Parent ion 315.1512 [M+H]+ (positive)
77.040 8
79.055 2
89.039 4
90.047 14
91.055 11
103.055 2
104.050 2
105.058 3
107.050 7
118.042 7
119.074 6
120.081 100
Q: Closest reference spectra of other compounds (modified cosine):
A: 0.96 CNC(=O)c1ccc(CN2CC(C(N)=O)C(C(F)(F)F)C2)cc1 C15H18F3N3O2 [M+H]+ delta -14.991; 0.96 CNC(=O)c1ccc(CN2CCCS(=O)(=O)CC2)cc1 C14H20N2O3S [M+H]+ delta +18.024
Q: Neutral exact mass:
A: 314.1431
Q: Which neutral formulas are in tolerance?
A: C20H23ClO (+0.6 ppm), C18H19FN2O2 (+2.8 ppm), C8H17F3N8O2 (+4.0 ppm), C18H22N2OS (-4.3 ppm), C14H25ClF2O3 (-6.7 ppm); 39 CHNOPSFCl formulas within 10 ppm
Q: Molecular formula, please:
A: C18H19FN2O2
Q: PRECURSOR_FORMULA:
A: C18H20FN2O2+
Q: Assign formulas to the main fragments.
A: 120.081 C8H10N+, 119.074 C8H9N+, 105.058 C7H7N+, 91.055 C7H7+, 90.047 C7H6+
Q: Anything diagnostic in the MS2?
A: 91.055 = benzyl/tropylium
Q: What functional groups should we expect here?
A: amide, tertiary amine, benzene ring, aryl fluoride
Q: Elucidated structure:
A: O1CCN(Cc2ccc(C(=O)NC)cc2)Cc2c(F)cccc21
Q: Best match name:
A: 4-[(6-fluoro-2,3,4,5-tetrahydro-1,4-benzoxazepin-4-yl)methyl]-N-methylbenzamide
Q: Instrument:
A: Bruker timsTOF Pro 2
Q: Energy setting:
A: 60 eV
Q: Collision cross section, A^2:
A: 177.2
